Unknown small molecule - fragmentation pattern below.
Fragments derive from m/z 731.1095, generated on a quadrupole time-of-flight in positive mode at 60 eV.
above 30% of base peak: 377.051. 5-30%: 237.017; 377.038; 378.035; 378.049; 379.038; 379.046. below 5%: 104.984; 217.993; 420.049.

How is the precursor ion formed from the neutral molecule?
[2M+Na]+
Monoisotopic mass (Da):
354.0609
Q: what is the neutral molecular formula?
C17H14N4OS2
Inferred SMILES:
Cc1sc2ncnc(SCc3nnc(-c4ccccc4)o3)c2c1C
Proper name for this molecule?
2-[({5,6-dimethylthieno[2,3-d]pyrimidin-4-yl}sulfanyl)methyl]-5-phenyl-1,3,4-oxadiazole
